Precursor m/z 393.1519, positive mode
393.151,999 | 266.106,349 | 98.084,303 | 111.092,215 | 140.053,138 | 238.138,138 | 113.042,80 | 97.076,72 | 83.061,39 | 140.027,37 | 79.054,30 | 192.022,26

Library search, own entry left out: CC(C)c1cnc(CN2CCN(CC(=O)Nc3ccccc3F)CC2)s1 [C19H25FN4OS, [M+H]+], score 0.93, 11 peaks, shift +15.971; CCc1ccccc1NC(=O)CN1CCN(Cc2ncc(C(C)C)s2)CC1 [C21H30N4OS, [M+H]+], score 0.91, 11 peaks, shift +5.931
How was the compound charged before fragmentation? [M+H]+
Formulas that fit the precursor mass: C15H26FN4O3PS (-0.3 ppm), C19H25ClN4OS (+2.2 ppm), C21H25FO4S (-2.9 ppm), C21H23ClF2N2O (-5.3 ppm), C13H30ClFN4O2S2 (-9.3 ppm); 144 CHNOPSFCl formulas within 10 ppm
Which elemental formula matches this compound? C19H25ClN4OS
Putative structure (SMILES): CC(C)c1cnc(CN2CCN(CC(=O)Nc3ccccc3Cl)CC2)s1
Which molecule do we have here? N-(2-chlorophenyl)-2-(4-{[5-(propan-2-yl)-1,3-thiazol-2-yl]methyl}piperazin-1-yl)acetamide
Instrument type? Bruker timsTOF Pro 2
Energy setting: stepped 20/40/60 eV
Collision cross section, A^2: 199.0
